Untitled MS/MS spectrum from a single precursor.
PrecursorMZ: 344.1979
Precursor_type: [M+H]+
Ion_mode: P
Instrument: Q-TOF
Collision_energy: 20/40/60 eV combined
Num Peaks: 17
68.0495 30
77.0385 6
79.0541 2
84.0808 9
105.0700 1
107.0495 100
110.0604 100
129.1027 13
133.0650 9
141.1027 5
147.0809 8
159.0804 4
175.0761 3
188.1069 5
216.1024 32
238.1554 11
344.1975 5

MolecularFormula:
C19H25N3O3
In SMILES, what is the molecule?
Cc1noc(C)c1COc1ccc(CNC2CCCCNC2=O)cc1
